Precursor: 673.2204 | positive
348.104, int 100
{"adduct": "[2M+Na]+", "formula": "C14H14F3N5O", "precursor_ion": "C28H28F6N10NaO2+", "instrument": "Bruker timsTOF Pro 2", "collision_energy": "40 eV", "ccs": "249.1"}
